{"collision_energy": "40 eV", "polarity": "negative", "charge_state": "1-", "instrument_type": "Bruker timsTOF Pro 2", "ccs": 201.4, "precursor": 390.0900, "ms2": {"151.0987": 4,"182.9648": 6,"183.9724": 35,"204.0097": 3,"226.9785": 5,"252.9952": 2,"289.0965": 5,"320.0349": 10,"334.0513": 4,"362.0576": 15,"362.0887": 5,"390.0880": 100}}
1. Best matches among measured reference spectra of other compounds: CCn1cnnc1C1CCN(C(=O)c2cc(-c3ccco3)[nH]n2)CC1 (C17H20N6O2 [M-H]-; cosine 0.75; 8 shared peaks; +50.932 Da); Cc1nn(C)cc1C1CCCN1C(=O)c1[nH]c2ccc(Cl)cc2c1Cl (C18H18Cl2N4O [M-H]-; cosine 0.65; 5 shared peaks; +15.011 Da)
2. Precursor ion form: [M-H]-
3. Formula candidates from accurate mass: C22H18NO4P (-0.2 ppm), C18H19Cl2N5O (+1.6 ppm), C13H16ClF6N5 (-6.6 ppm), C15H19ClFN3O6 (+6.7 ppm); 158 CHNOPSFCl formulas within 10 ppm
4. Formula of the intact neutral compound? C18H19Cl2N5O
5. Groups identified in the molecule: amide; benzene ring; indole; piperidine; aryl chloride
6. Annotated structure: CCn1cnnc1C1CCN(C(=O)c2cc3c(Cl)c(Cl)ccc3[nH]2)CC1
7. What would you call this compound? 4,5-dichloro-2-[4-(4-ethyl-4H-1,2,4-triazol-3-yl)piperidine-1-carbonyl]-1H-indole
